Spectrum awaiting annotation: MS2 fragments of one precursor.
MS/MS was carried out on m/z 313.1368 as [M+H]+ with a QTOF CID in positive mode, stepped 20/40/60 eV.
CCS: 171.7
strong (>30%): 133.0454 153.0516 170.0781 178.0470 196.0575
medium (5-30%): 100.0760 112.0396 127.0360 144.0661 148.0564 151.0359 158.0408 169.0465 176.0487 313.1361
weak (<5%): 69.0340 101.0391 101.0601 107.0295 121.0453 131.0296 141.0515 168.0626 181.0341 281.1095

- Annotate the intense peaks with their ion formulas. 196.0575 C10H8F2NO+, 178.0470 C10H6F2N+, 170.0781 C9H10F2N+, 153.0516 C9H7F2+, 151.0359 C9H5F2+, 144.0661 C6H10NO3+, 127.0360 C7H5F2+, 112.0396 C5H6NO2+
- Deduce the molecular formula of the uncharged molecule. C15H18F2N2O3
- Substructure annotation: ester, methoxy, urea, benzene ring, aryl fluoride
- What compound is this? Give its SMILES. COC(=O)CCCNC(=O)N1CCc2c(F)ccc(F)c2C1
